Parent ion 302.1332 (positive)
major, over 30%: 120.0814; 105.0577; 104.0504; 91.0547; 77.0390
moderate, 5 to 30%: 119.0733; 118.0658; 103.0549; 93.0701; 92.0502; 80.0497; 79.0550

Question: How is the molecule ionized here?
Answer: [M+H]+
Question: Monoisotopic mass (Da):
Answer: 301.1249
Question: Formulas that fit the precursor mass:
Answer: C16H19N3OS (+3.5 ppm), C13H17F2N3O3 (+7.1 ppm), C13H23N3OS2 (-7.7 ppm); 31 CHNOPSFCl formulas within 10 ppm
Question: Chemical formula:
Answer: C16H19N3OS
Question: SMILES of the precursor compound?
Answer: N(Cc1csc(C2CC2)n1)C(=O)c1cccc(N(C)C)c1
Question: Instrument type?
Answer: Bruker timsTOF Pro 2
Question: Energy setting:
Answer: 60 eV
Question: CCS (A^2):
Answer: 174.8
